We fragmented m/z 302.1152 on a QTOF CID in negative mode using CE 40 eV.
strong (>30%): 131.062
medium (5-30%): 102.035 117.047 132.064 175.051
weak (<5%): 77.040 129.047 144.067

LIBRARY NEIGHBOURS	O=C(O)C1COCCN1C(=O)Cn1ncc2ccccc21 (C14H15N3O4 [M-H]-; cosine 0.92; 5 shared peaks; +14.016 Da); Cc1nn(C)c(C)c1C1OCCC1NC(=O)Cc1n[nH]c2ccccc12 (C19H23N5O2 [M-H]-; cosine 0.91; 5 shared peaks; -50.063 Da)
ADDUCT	[M-H]-
CANDIDATE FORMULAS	C15H17N3O4 (+1.9 ppm), C18H16F3N (-3.3 ppm), C10H18ClN7O2 (+4.7 ppm), C9H19F2N3O6 (-5.7 ppm), C14H20F2NO2P (+8.3 ppm); 37 CHNOPSFCl formulas within 10 ppm
FORMULA	C15H17N3O4
SMILES	C(=O)(O)CC1CN(C(=O)Cn2ncc3ccccc32)CCO1
